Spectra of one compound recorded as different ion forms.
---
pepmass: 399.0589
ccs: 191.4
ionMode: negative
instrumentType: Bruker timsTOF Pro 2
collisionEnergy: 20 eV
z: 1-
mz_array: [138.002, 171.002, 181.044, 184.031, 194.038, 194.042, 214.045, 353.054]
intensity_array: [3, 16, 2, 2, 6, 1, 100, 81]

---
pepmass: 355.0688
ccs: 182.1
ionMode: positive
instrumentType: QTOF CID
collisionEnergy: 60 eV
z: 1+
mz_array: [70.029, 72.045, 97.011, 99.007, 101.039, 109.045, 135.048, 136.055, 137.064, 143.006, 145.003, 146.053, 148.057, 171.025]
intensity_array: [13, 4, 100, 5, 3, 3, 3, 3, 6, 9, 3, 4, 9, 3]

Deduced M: 354.0607 from 399.0589 as [M+HCOO]-, 354.0615 from 355.0688 as [M+H]+.
Write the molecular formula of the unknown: C16H16ClFN2O2S. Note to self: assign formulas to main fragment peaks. from the [M+HCOO]- precursor, 353.054 C16H15ClFN2O2S-, 214.045 C10H10ClFNO-, 194.038 C10H9ClNO-, 171.002 C8H5ClFO-. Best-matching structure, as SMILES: O=C(NCc1cccs1)N1CCOC(c2ccc(F)c(Cl)c2)C1. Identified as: 2-(3-chloro-4-fluorophenyl)-N-[(thiophen-2-yl)methyl]morpholine-4-carboxamide.
